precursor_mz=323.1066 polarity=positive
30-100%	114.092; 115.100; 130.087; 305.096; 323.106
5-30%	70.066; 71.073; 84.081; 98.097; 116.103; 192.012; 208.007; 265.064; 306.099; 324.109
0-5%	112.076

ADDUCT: [M+H]+
FORMULA: C15H18N2O4S
NEUTRAL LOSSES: H2O (water) to 305.096
SMILES: c1cccc(S(=O)(=O)N2CC(C)OC(C)C2)c1-c1ccno1
NAME: (2R,6S)-2,6-dimethyl-4-[2-(1,2-oxazol-5-yl)benzenesulfonyl]morpholine
INSTRUMENT: Bruker timsTOF Pro 2
COLLISION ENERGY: 20 eV
CCS: 165.1
